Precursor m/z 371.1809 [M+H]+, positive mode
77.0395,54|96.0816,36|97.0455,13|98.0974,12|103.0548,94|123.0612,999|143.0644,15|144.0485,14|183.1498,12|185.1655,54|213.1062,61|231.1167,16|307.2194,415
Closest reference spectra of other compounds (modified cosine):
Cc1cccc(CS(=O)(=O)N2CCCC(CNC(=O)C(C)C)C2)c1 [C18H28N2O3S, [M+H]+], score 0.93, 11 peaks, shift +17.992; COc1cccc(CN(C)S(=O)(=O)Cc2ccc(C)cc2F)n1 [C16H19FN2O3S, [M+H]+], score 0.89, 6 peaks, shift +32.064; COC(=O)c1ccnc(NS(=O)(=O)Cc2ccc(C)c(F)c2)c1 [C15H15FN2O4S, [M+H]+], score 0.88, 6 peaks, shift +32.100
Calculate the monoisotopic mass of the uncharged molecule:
370.1726
Which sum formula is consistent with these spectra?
C18H27FN2O3S
Can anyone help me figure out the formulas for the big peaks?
185.1655 C10H21N2O+, 123.0612 C8H8F+, 96.0816 C6H10N+
Loss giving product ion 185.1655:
C8H7FO2S
Tentative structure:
Cc1ccc(CS(=O)(=O)N2CCCC(CNC(=O)C(C)C)C2)c(F)c1
MS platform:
Bruker timsTOF Pro 2
Energy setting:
stepped 20/40/60 eV
CCS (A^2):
185.2
